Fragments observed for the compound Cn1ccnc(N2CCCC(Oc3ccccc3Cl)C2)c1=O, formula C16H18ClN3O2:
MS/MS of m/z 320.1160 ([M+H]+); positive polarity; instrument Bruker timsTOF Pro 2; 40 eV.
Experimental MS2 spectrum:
abundant, > 30 %:
164.083 [C8H10N3O+]
less abundant, 5–30 %:
138.067 [C6H8N3O+], 152.082 [C7H10N3O+], 192.114 [C10H14N3O+], 206.064
low abundance, ≤ 5 %:
80.050 [C5H6N+], 111.056 [C5H7N2O+], 126.067 [C5H8N3O+], 136.051 [C6H6N3O+], 136.088 [C7H10N3+], 150.067 [C7H8N3O+], 175.087 [C10H11N2O+], 178.098 [C9H12N3O+], 218.064
CCS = 166.8
